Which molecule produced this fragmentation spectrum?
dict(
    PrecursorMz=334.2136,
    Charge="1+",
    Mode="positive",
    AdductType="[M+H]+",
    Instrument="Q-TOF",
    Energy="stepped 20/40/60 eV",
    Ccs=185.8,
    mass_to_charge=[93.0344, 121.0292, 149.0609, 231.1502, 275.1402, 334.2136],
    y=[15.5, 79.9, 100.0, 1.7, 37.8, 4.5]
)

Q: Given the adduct [M+H]+, what is the neutral mass? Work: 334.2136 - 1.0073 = 333.2063 Da.
Neutral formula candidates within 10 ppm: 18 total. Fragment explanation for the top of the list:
C15H28FN3O4 -0.2 ppm, 100%
C11H27N9OS +1.2 ppm, 100%
C18H27N3O3 +3.2 ppm, 100%
C13H28ClN7O +5.8 ppm, 93%
Parsimony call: C18H27N3O3 (+3.2 ppm, RDBE 7) beats C15H28FN3O4, which covers the fragments equally but needs more heteroatom kinds.
How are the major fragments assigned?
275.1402 C15H19N2O3+, loss of C3H9N
149.0609 C9H9O2+, loss of C9H19N3O
121.0292 C7H5O2+, loss of C11H23N3O
93.0344 C6H5O+, loss of C12H23N3O2
Which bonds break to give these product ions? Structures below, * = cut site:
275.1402 *C(=O)NC1CCN(C(=O)c2ccc(OCC)cc2)CC1
149.0609 *C(=O)c1ccc(OCC)cc1
121.0292 *Oc1ccc(C(*)=O)cc1
93.0344 *Oc1ccc(*)cc1
The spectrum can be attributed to 1-[1-(4-ethoxybenzoyl)piperidin-4-yl]-3-ethyl-3-methylurea, C18H27N3O3, CCOc1ccc(C(=O)N2CCC(NC(=O)N(C)CC)CC2)cc1.
